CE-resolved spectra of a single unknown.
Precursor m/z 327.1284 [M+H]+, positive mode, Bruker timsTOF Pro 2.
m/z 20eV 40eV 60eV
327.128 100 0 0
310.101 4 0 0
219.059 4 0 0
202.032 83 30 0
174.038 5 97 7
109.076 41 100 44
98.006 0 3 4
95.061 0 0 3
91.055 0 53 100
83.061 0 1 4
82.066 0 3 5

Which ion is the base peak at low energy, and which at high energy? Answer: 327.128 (C17H19N4OS+) and 91.055 (C7H7+), respectively.
Main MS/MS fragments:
202.032 C11H8NOS+, 174.038 C10H8NS+, 109.076 C6H9N2+, 91.055 C7H7+
Which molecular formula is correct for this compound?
C17H18N4OS
Molecular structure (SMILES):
Cn1nccc1CCNC(=O)c1cnc(Cc2ccccc2)s1
Name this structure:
2-benzyl-N-[2-(1-methyl-1H-pyrazol-5-yl)ethyl]-1,3-thiazole-5-carboxamide
